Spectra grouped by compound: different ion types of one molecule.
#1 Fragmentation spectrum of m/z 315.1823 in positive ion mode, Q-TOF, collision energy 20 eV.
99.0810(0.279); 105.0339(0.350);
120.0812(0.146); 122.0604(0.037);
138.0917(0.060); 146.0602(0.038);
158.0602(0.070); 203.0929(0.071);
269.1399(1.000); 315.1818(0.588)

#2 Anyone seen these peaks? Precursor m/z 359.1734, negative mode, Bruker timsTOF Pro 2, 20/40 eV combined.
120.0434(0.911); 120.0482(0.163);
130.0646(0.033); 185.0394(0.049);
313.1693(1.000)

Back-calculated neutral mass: 314.1750 from 315.1823 as [M+H]+, 314.1752 from 359.1734 as [M+HCOO]-.
{"formula": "C17H22N4O2", "fragments": "from the [M+HCOO]- precursor, 313.1693 C17H21N4O2-; 120.0482 C7H6NO-", "name": "N-{[1-(2-cyclopropyl-2-ethoxyethyl)-1H-1,2,3-triazol-4-yl]methyl}benzamide", "smiles": "n1nn(CC(OCC)C2CC2)cc1CNC(=O)c1ccccc1"}
